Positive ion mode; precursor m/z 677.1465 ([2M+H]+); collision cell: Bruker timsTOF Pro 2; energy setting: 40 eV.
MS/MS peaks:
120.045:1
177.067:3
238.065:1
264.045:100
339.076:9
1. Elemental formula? C13H14N4O5S
2. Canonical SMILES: Cn1cnc(S(=O)(=O)Nc2ccc(C(=O)NCC(=O)O)cc2)c1
